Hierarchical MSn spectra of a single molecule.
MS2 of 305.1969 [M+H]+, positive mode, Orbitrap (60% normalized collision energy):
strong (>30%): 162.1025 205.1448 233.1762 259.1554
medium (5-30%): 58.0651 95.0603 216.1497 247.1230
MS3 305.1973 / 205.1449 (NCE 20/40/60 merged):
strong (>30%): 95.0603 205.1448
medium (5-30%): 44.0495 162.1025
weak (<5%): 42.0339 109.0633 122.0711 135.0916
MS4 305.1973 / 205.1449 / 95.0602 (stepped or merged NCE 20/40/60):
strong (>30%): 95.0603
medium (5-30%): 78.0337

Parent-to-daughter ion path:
C16H25N4O2+, minus C5H8O2 gives C11H17N4+, minus C6H10N2 gives C5H7N2+
Candidate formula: C16H24N4O2
Can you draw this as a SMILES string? CCOC(=O)NC1CCN(c2ncnc3c2CCCC3)CC1
